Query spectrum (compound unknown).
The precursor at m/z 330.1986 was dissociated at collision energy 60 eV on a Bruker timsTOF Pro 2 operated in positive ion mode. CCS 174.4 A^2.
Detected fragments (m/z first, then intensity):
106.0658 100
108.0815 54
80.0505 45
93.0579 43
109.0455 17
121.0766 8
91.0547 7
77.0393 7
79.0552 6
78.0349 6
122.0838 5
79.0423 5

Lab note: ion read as [M+H]+, so M = 330.1986 - 1.0073 = 329.1913 Da.
24 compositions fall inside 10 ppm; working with C19H24FN3O (+3.0 ppm; RDBE 9).
Which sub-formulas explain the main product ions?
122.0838 C7H10N2+, loss of C12H15FNO
109.0455 C7H6F+, loss of C12H19N3O; fluorobenzyl
93.0579 C6H7N+, loss of C13H18FN2O
91.0547 C7H7+, loss of C12H18FN3O; benzyl/tropylium
These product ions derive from CCN(C(=O)NC(C)Cc1ccccc1F)C(C)c1cccnc1, molecular formula C19H24FN3O.
